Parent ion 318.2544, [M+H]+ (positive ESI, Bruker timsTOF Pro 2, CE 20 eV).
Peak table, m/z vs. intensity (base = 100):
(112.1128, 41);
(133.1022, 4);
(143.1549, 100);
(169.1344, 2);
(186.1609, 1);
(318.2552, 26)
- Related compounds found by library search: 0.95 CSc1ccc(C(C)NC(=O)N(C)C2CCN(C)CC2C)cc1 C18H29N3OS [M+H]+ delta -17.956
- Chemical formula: C19H31N3O
- Fragmentation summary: 143.1549 C8H19N2+; 133.1022 C10H13+; 112.1128 C7H14N+
- SMILES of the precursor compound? Cc1ccc(C)c(C(C)NC(=O)N(C)C2CCN(C)CC2C)c1
